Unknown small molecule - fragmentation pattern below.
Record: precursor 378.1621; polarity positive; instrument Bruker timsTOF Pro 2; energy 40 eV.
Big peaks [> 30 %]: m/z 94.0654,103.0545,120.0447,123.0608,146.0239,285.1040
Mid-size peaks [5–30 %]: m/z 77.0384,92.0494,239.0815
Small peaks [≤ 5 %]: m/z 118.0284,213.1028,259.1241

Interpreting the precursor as [M+H]+ gives M = 378.1621 - 1.0073, i.e. 377.1548 Da.
Formula: C22H20FN3O2, +2.3 ppm, RDBE 14 (one of 95 candidates at 10 ppm).
Assigned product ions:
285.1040 C16H14FN2O2+, loss of C6H7N
146.0239 C8H4NO2+, loss of C14H17FN2
123.0608 C8H8F+, loss of C14H13N3O2
120.0447 C7H6NO+, loss of C15H15FN2O
103.0545 C8H7+, loss of C14H14FN3O2
ID: O=C(Nc1ccccc1)Nc1ccc(C(=O)NCCc2ccccc2F)cc1  FORMULA: C22H20FN3O2
